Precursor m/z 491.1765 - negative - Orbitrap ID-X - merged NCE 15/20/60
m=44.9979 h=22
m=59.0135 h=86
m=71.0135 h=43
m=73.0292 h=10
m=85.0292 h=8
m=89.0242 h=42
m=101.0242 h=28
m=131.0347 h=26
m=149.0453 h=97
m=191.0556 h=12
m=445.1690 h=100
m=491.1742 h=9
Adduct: [M+HCOO]-
Formula: C20H30O11
Neutral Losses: CH2O2 (formic acid from the adduct) to 445.1690
Rdbe: 6
Class: Organooxygen compounds / Carbohydrates and carbohydrate conjugates
Np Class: Shikimates and Phenylpropanoids / Phenylethanoids (C6-C2)
Smiles: COc1ccc(CCOC2OC(COC3OCC(O)C(O)C3O)C(O)C(O)C2O)cc1
Name: 2-(4-methoxyphenyl)ethyl 6-O-a-L-arabinopyranosyl-b-D-glucopyranoside
Reported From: Rhodiola rosea, Rhodiola heterodonta
